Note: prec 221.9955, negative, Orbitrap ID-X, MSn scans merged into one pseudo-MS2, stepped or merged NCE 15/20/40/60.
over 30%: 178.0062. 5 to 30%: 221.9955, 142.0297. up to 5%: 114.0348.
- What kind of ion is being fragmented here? [M-H]-
- Mass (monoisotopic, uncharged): 223.0036
- What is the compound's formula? C10H6ClNO3
- Enter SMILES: O=C(O)c1cc(=O)c2ccc(Cl)cc2[nH]1
- Identify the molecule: 7-Chlorokynurenic acid
